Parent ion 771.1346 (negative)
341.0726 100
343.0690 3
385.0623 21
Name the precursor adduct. [2M-H]-
Best-fit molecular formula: C16H19ClN2O5S
Instrument: Bruker timsTOF Pro 2
Collision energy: 40 eV
Collision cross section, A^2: 261.4
